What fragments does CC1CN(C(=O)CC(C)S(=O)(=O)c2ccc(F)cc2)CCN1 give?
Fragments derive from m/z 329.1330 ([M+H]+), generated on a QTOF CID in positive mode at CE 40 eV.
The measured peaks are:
>30%	101.1082,142.9970
5-30%	112.0766,115.0025,127.0876,152.1079,169.1339
<5%	69.0350,84.0820,99.0928,126.0927
